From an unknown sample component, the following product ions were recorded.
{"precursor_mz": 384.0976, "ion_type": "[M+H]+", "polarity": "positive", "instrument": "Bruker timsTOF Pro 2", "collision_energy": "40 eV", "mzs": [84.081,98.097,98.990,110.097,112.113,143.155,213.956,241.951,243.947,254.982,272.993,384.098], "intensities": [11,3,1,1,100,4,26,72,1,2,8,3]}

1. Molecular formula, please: C17H22ClN3OS2
2. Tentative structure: n1c(CC(=O)N(C)CC2CCCN2CC)csc1-c1ccc(Cl)s1
